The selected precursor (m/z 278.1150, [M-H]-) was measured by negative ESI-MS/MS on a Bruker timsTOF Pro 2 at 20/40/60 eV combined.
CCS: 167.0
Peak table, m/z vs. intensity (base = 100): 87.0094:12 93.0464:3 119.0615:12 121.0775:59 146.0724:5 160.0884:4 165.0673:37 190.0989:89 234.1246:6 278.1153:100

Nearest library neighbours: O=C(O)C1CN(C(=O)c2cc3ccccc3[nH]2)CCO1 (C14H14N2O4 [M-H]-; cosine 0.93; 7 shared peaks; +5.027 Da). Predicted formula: C13H17N3O4. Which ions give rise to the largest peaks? 234.1246 C12H16N3O2-, 190.0989 C10H12N3O-, 165.0673 C8H9N2O2-, 160.0884 C9H10N3-, 146.0724 C8H8N3-, 121.0775 C7H9N2-, 119.0615 C7H7N2-, 87.0094 C3H3O3-. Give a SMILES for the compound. C1CCCc2c(C(=O)N3CCOC(C(=O)O)C3)n[nH]c21.
